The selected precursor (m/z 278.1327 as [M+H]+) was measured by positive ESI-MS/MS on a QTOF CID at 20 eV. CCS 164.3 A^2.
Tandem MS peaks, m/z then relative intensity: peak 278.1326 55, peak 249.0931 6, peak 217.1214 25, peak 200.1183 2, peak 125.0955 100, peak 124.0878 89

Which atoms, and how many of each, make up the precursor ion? C14H20N3OS+
Precursor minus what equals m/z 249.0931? C2H5
Composition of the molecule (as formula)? C14H19N3OS
RDBE: 7
Functional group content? thioether; benzene ring
Best-matching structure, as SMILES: CCSc1ccccc1OCc1nnc(CC)n1C
